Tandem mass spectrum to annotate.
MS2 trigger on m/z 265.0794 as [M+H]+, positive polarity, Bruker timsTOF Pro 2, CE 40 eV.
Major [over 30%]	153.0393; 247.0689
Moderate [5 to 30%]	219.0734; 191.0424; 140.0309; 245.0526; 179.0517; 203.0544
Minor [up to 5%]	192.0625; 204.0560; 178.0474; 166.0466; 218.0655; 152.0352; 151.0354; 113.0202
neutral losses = H2O (water) to 247.0689; CH2O2 (formic acid (or H2O + CO)) to 219.0734
formula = C13H10F2N2O2
rdbe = 9
groups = carboxylic acid, benzene ring, pyrazole, aryl fluoride
smiles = OC(=O)c1nn(-c2ccc(F)cc2F)c2c1CCC2
